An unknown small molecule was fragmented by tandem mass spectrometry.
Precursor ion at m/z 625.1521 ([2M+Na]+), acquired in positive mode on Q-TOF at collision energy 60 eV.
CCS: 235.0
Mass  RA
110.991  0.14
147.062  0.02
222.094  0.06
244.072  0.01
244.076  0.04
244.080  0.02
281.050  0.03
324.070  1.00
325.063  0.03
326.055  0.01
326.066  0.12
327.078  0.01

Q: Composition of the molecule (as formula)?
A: C13H19NO3S2
Q: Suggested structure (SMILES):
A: CN(C(=O)c1ccsc1)C1CCCCC1S(C)(=O)=O
